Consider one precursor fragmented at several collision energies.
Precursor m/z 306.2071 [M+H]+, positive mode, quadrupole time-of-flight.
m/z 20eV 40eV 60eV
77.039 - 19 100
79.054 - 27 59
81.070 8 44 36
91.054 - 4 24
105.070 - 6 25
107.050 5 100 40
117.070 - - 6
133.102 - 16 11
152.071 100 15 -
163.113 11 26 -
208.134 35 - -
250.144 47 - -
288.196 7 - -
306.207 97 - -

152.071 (C8H10NO2+) rules the low-energy spectrum, and 77.039 (C6H5+) rules the high-energy one.
- Suggest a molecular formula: C18H27NO3
- What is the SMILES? CC(C)(C)c1ccc(OCC(=O)NC2CCC(O)CC2)cc1
